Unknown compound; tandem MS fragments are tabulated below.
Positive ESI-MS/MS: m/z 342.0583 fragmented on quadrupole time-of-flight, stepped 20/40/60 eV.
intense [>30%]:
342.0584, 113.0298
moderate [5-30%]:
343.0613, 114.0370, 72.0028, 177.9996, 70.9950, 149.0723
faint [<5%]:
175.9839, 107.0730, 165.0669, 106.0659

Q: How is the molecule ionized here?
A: [M+H]+
Q: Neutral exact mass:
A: 341.0504
Q: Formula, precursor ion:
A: C13H16N3O4S2+
Q: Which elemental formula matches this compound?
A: C13H15N3O4S2
Q: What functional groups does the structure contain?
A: aniline nitrogen; nitro; sulfonamide; benzene ring; thiazole
Q: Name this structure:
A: N-(2,6-dimethyl-3-nitrophenyl)-2,4-dimethyl-1,3-thiazole-5-sulfonamide
Q: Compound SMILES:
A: Cc1nc(C)c(S(=O)(=O)Nc2c(C)ccc([N+](=O)[O-])c2C)s1
